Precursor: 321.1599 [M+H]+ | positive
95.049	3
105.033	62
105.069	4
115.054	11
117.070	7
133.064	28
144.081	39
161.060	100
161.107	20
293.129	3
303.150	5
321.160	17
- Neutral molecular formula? C20H20N2O2
- Any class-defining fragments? 105.033 = benzoyl
- Output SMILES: C(=O)(CCC(=O)c1ccccc1)NCCc1c[nH]c2ccccc12
- MS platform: Orbitrap ID-X
- Energy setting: stepped or merged NCE 15/20/30/60
